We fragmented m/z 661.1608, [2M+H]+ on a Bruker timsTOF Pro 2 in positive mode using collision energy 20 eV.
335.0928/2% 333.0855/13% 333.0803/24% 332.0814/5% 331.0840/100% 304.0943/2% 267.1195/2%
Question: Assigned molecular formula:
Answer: C17H15ClN2O3
